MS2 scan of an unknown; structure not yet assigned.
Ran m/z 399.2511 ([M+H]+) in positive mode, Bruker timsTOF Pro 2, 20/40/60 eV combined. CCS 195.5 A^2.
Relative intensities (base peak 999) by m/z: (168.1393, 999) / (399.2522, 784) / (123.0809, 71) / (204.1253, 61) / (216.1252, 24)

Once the [M+H]+ adduct is accounted for, M = 399.2511 - 1.0073 = 398.2438 Da.
Elemental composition C21H30N6O2 (+2.0 ppm, RDBE 10), picked from 54 formulas within 10 ppm.
Identify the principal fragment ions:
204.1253 C10H14N5+, loss of C11H17NO2
168.1393 C10H18NO+, loss of C11H13N5O
123.0809 C8H11O+, loss of C13H20N6O
Fragment-to-structure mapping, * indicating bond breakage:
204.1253 *Nc1cc(C)nn1-c1nc(C)cc(C)n1
168.1393 *CN1CCCC2(CCOCC2)C1
Hence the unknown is Cc1cc(C)nc(-n2nc(C)cc2NC(=O)CN2CCCC3(CCOCC3)C2)n1, corresponding to C21H30N6O2.
